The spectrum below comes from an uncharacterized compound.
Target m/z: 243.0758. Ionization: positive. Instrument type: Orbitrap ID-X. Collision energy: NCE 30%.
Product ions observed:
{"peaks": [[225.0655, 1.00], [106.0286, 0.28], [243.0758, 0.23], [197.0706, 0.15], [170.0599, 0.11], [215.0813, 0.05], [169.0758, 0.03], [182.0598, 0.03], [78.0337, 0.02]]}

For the [M+H]+ case the neutral comes to 243.0758 - 1.0073 = 242.0685 Da.
The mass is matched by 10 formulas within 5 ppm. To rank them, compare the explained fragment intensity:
C13H10N2O3 -2.6 ppm, 100%
C5H12ClFN6O2 -3.7 ppm, 97%
C10H14ClF3O 0.0 ppm, 60%
Annotation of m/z 169.0758 as C11H9N2+ requires C13H10N2O3; C5H12ClFN6O2 cannot supply it.
Record: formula C13H10N2O3; mass accuracy -2.6 ppm; RDBE 10; chosen by fragment support.
What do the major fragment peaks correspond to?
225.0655 C13H9N2O2+, loss of water (H2O)
215.0813 C12H11N2O2+, loss of carbon monoxide (CO)
197.0706 C12H9N2O+, loss of formic acid (or H2O + CO) (CH2O2)
169.0758 C11H9N2+, loss of C2H2O3
106.0286 C6H4NO+, loss of C7H7NO2
Substructures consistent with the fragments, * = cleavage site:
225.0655 *C(=O)c1cccc(NC(=O)c2cccnc2)c1
197.0706 *c1cccc(NC(=O)c2cccnc2)c1
106.0286 *C(=O)c1cccnc1
Note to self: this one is O=C(O)c1cccc(NC(=O)c2cccnc2)c1, C13H10N2O3.
